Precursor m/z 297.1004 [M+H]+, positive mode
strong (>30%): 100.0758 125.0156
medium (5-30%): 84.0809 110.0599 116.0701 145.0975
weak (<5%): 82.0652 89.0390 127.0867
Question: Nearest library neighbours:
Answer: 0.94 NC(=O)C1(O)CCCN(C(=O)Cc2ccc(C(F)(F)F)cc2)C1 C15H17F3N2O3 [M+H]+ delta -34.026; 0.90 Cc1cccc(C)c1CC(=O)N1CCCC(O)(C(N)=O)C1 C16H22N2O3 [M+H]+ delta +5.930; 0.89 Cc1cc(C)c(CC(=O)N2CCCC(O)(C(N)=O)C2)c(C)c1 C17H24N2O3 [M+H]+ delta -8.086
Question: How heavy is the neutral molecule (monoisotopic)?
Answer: 296.0928
Question: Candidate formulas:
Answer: C14H17ClN2O3 (+1.2 ppm), C9H18Cl2N6O (+4.1 ppm), C7H14ClFN8O2 (+6.4 ppm), C12H14ClFN6 (-7.2 ppm), C11H17FO8 (+8.0 ppm); 39 CHNOPSFCl formulas within 10 ppm
Question: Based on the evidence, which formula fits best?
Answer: C14H17ClN2O3
Question: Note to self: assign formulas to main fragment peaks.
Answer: 145.0975 C6H13N2O2+, 125.0156 C7H6Cl+, 116.0701 C5H10NO2+, 110.0599 C6H8NO+, 100.0758 C5H10NO+, 84.0809 C5H10N+, 82.0652 C5H8N+
Question: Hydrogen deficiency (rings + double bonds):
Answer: 7
Question: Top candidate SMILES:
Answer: O=C(Cc1ccccc1Cl)N1CCCC(O)(C(N)=O)C1
Question: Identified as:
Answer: 1-[2-(2-chlorophenyl)acetyl]-3-hydroxypiperidine-3-carboxamide
Question: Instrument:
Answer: Bruker timsTOF Pro 2
Question: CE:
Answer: 40 eV
Question: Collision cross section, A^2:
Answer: 162.3
